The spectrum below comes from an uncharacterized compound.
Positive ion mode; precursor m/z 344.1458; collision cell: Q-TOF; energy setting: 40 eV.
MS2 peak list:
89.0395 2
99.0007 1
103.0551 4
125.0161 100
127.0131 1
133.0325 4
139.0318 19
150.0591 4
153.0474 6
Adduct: [M+H]+
Formula: C17H26ClNO2S
Smiles: CCC(CC)(CNC1CCCS(=O)(=O)C1)c1ccc(Cl)cc1
